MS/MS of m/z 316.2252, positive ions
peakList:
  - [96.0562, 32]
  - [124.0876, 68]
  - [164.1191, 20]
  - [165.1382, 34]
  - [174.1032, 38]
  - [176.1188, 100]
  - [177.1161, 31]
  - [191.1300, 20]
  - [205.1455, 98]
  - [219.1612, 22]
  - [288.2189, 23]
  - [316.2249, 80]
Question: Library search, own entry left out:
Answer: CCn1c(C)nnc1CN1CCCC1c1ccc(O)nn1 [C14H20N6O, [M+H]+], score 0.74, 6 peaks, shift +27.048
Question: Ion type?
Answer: [M+H]+
Question: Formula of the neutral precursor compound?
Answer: C16H25N7
Question: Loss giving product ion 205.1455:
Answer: C5H9N3
Question: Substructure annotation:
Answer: tertiary amine; pyrrolidine
Question: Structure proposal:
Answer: CCn1nnc(C)c1CN1CCCC1c1ccc(N(C)C)nn1
Question: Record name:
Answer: 6-{1-[(1-ethyl-4-methyl-1H-1,2,3-triazol-5-yl)methyl]pyrrolidin-2-yl}-N,N-dimethylpyridazin-3-amine
Question: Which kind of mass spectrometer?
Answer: Bruker timsTOF Pro 2
Question: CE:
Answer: 20/40/60 eV combined
Question: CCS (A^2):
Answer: 169.6
